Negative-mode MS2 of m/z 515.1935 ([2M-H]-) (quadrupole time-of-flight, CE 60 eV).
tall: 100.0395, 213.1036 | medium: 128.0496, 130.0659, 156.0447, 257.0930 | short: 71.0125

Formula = C14H14N2O3
Fragments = 257.0930 C14H13N2O3-, 213.1036 C13H13N2O-, 156.0447 C10H6NO-, 130.0659 C9H8N-, 128.0496 C9H6N-, 100.0395 C4H6NO2-, 71.0125 C3H3O2-
Smiles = O=C(O)C1CN(C(=O)Cc2c[nH]c3ccccc23)C1
Name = 1-[2-(1H-indol-3-yl)acetyl]azetidine-3-carboxylic acid
